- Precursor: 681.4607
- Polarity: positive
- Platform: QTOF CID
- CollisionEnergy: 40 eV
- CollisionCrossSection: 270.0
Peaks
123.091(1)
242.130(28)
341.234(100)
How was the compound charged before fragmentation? [2M+H]+. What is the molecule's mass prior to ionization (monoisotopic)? 340.2263. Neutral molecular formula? C20H28N4O. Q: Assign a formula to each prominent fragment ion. 341.234 C20H29N4O+; 242.130 C14H16N3O+. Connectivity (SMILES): CCCn1cc(CNc2ccc(C(=O)N3CCCCC3C)cc2)cn1.
